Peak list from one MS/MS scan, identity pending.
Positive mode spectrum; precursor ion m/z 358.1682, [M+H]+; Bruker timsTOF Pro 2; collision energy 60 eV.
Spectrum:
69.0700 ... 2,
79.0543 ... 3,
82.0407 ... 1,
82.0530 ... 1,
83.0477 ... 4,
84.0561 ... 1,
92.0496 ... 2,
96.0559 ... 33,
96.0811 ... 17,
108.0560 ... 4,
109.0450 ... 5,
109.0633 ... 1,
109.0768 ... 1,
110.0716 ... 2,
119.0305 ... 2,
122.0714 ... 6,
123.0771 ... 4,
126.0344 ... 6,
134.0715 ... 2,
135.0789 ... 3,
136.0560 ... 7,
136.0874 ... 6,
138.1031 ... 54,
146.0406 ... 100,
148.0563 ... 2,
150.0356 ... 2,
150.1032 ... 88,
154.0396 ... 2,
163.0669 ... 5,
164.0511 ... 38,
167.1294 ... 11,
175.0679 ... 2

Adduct [M+H]+ -> M = 358.1682 - 1.0073 = 357.1609 Da
53 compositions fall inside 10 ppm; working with C18H20FN5O2 (+2.3 ppm; RDBE 11).
What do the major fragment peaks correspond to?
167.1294 C8H15N4+, loss of C10H6FNO2
164.0511 C9H7FNO+, loss of C9H14N4O
146.0406 C9H5FN+, loss of C9H16N4O2
138.1031 C7H12N3+, loss of C11H9FN2O2
136.0560 C8H7FN+, loss of C10H14N4O2
122.0714 C6H8N3+, loss of C12H13FN2O2
96.0559 C4H6N3+, loss of C14H15FN2O2
Conclusion: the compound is O=C1CC(C(=O)NCc2nnc3n2CCCCC3)c2ccc(F)cc2N1, formula C18H20FN5O2.
